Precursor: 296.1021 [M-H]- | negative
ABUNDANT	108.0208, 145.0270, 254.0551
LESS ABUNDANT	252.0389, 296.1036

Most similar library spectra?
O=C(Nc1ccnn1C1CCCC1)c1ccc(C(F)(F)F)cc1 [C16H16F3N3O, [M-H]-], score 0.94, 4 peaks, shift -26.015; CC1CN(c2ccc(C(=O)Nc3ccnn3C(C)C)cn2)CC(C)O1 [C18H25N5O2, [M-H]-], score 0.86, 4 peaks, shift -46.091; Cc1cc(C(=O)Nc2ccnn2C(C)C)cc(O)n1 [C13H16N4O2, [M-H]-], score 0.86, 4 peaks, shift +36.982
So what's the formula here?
C14H14F3N3O
Give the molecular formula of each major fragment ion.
254.0551 C11H7F3N3O-, 252.0389 C11H5F3N3O-, 145.0270 C7H4F3-, 108.0208 C4H2N3O-
Proposed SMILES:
CC(C)n1nccc1NC(=O)c1cccc(C(F)(F)F)c1
Which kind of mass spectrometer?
Bruker timsTOF Pro 2
Which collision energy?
40 eV
CCS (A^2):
165.4
